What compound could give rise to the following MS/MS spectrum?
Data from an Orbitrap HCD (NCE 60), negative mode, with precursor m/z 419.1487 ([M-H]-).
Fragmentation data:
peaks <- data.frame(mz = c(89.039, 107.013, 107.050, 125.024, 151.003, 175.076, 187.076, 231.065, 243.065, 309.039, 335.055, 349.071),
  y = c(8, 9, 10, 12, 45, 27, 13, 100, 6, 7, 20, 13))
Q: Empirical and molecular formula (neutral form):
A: C25H24O6
Q: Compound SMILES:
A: CC(C)=CCc1c(-c2ccc(O)c3c2OC(C)(C)C=C3)oc2cc(O)cc(O)c2c1=O
Q: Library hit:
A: Kuwanon A
Q: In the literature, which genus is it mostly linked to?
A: Morus
